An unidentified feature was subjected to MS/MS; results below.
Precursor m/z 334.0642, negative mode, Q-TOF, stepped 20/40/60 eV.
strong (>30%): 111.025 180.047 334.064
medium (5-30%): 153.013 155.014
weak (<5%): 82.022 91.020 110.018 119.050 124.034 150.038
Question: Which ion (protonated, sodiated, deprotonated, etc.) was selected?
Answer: [M-H]-
Question: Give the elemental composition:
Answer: C17H15ClFNO3
Question: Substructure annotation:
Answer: amide; phenol; benzene ring; morpholine; aryl fluoride; aryl chloride
Question: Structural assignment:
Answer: O=C(c1c(O)cccc1F)N1CCOC(c2ccccc2Cl)C1
